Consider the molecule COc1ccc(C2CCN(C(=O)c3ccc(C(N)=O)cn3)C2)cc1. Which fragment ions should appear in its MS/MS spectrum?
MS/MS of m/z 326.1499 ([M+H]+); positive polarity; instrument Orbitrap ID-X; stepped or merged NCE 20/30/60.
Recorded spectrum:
#mass, int
161.0961, 100
139.0500, 60
218.0927, 35
178.0612, 33
167.0452, 27
326.1502, 25
91.0540, 23
78.0335, 17
